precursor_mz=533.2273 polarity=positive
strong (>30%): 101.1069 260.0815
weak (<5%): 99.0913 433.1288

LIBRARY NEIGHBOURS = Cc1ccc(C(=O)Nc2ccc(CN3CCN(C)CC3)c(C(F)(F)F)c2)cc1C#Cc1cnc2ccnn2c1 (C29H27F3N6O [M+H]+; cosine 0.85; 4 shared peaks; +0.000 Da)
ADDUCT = [M+H]+
FORMULA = C29H27F3N6O
CLASS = Anilides
SMILES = Cc1ccc(C(=O)Nc2ccc(CN3CCN(C)CC3)c(C(F)(F)F)c2)cc1C#Cc1cnc2cccnn12
NAME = Ponatinib
INSTRUMENT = Orbitrap ID-X
COLLISION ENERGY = 30% (normalized)
